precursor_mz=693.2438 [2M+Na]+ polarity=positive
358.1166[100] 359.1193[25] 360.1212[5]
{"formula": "C19H17N3O3", "instrument": "Bruker timsTOF Pro 2", "collision_energy": "20 eV", "ccs": "255.2"}
